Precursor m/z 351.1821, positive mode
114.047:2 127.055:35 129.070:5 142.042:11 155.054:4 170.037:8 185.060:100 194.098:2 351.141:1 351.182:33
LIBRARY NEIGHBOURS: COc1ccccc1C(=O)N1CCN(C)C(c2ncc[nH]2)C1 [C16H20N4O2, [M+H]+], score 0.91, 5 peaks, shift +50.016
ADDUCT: [M+H]+
CANDIDATE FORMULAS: C20H22N4O2 (+1.6 ppm), C14H24F2N4O4 (-5.0 ppm), C12H27ClN8S (-5.6 ppm); 48 CHNOPSFCl formulas within 10 ppm
FORMULA: C20H22N4O2
SMILES: C1C(c2nncn2C)CCCN1C(=O)c1cc2ccccc2cc1OC
INSTRUMENT: Bruker timsTOF Pro 2
COLLISION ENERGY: 20/40/60 eV combined
CCS: 185.6
